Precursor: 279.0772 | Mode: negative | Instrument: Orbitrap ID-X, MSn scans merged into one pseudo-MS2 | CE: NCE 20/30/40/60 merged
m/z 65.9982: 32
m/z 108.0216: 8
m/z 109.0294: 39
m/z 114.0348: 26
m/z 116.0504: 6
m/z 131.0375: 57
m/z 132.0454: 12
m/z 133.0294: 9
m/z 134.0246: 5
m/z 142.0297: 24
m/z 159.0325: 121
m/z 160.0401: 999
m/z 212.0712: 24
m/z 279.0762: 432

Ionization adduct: [M-H]-
Suggest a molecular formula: C16H12N2O3
Equivalents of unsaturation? 12
Class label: Phenylpropanoids and polyketides > Cinnamic acids and derivatives > Hydroxycinnamic acids and derivatives
SMILES: c1ccc(NC(=O)C(C#N)=Cc2ccc(O)c(O)c2)cc1
